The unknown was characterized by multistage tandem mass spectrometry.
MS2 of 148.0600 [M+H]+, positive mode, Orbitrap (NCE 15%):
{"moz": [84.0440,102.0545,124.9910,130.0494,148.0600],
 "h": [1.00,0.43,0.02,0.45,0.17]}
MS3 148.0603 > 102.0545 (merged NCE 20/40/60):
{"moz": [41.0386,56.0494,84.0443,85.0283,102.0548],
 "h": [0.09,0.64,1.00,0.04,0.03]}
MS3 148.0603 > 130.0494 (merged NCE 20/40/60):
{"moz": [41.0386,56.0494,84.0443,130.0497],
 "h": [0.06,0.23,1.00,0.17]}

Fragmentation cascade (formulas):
C5H10NO4+ -(CH2O2)-> C4H8NO2+
C5H10NO4+ -(H2O)-> C5H8NO3+
Formula	C5H9NO4
Class	Organic acids and derivatives > Carboxylic acids and derivatives > Amino acids, peptides, and analogues
Name	D-glutamic acid
Smiles	NC(CCC(=O)O)C(=O)O
